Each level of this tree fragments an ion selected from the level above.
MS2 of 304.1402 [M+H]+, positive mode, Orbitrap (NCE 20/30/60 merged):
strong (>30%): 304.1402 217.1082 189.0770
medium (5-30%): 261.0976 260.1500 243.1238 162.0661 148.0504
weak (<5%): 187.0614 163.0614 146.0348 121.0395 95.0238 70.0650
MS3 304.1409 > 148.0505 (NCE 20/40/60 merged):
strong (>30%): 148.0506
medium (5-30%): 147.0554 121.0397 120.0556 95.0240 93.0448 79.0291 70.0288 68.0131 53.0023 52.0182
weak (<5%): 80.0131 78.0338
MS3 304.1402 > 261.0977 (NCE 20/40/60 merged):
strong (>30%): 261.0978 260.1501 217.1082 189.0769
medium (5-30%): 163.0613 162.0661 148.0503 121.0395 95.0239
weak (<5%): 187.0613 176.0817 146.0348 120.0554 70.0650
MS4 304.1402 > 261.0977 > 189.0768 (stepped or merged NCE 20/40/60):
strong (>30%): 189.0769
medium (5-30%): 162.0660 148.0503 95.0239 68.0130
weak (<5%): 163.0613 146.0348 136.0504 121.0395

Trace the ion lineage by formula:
C14H18N5O3+ -(C7H12N2O2)-> C7H6N3O+
C14H18N5O3+ -(C2H5N)-> C12H13N4O3+ -(C3H4O2)-> C9H9N4O+
{"formula": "C14H17N5O3", "smiles": "C1CNCCN1c1ncc2c(=O)c(C(=O)O)cn(CC)c2n1", "name": "pipemidic acid"}
